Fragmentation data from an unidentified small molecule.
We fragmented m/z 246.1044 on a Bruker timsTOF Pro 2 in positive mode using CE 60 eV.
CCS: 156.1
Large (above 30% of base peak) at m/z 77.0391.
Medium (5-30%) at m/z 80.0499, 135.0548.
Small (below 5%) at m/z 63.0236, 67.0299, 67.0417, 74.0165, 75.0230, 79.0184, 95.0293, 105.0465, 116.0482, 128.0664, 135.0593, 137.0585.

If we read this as [M+H]+, the neutral should be 246.1044 - 1.0073 = 245.0971 Da.
10 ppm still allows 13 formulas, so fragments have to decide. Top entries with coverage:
C10H13F2N3O2 -1.9 ppm, 99%
C13H12FN3O +2.8 ppm, 99%
C11H17FNO2P -4.0 ppm, 93%
C6H9F2N9 +9.1 ppm, 100%
Coverage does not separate C13H12FN3O from C6H9F2N9; the formula is C13H12FN3O (+2.8 ppm, RDBE 9).
Subformula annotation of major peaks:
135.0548 C7H7N2O+, loss of C6H6FN
77.0391 C6H5+, loss of C7H8FN3O; phenyl
75.0230 C6H3+, loss of C7H10FN3O
These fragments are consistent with 5-cyclopropyl-N-(3-fluorophenyl)-1H-pyrazole-3-carboxamide, C13H12FN3O (O=C(Nc1cccc(F)c1)c1cc(C2CC2)[nH]n1).
Positional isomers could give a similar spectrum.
